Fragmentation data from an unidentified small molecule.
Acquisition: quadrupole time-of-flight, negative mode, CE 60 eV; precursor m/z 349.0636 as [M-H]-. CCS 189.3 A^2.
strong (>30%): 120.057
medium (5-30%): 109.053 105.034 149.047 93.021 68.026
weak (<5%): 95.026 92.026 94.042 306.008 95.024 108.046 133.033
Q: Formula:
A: C16H16Cl2N4O
Q: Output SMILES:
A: O=C(NC1(c2nnc[nH]2)CCC1)C1CC1c1ccc(Cl)c(Cl)c1
